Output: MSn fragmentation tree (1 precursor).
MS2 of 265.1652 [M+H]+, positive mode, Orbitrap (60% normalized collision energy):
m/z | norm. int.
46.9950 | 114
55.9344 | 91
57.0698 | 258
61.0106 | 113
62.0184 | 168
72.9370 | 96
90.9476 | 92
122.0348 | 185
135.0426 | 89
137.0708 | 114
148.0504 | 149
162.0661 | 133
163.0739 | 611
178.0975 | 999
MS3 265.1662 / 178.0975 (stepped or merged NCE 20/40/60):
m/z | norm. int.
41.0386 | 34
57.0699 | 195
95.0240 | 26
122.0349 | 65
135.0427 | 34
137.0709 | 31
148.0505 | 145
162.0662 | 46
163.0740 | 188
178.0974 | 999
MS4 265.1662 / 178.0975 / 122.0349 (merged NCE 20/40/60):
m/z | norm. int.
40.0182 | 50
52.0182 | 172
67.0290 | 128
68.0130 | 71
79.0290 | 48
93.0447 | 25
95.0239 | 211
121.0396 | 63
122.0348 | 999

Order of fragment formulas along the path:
C13H21N4O2+, minus C4H9NO gives C9H12N3O+, minus C4H8 gives C5H4N3O+
FORMULA	C13H20N4O2
SMILES	N1(C(=O)Nc2cnc(C(C)(C)C)nc2)CCOCC1
